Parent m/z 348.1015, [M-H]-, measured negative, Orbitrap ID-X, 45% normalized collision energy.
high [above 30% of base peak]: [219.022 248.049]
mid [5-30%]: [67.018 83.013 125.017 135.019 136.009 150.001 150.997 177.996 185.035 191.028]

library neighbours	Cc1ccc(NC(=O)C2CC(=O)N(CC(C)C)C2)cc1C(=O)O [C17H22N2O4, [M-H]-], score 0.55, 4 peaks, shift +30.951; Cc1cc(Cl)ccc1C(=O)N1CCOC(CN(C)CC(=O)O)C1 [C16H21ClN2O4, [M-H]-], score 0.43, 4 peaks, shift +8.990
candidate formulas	C16H19N3O4S (-2.4 ppm), C8H18ClF2N7O4 (+3.1 ppm), C12H22ClF2NO6 (-4.6 ppm), C9H25ClN5O3PS (-4.7 ppm); 43 CHNOPSFCl formulas within 5 ppm
formula	C16H19N3O4S
precursor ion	C16H18N3O4S-
fragments	248.049 C11H10N3O2S-, 219.022 C10H7N2O2S-, 191.028 C9H7N2OS-, 177.996 C8H4NO2S-, 150.001 C7H4NOS-, 136.009 C6H4N2S-, 125.017 C5H5N2S-, 67.018 C4H3O-
smiles	CC(C)(C)OC(=O)N1CCc2nc(NC(=O)c3ccoc3)sc2C1
